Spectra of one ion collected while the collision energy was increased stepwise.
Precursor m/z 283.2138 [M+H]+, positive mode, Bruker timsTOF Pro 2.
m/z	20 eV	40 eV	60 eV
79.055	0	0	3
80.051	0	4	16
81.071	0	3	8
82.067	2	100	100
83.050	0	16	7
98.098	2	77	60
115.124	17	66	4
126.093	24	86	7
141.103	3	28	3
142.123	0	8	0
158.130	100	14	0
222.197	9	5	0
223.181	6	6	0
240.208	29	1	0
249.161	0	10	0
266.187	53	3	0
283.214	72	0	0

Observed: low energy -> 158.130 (C7H16N3O+) base peak; high energy -> 82.067 (C5H8N+) base peak.
1. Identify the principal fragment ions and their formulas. 266.187 C14H24N3O2+, 249.161 C14H21N2O2+, 240.208 C13H26N3O+, 158.130 C7H16N3O+, 141.103 C7H13N2O+, 126.093 C7H12NO+, 115.124 C6H15N2+, 98.098 C6H12N+
2. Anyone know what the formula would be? C14H26N4O2
3. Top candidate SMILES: NC(=O)NCC1CCCCN1C(=O)CC1CCNCC1
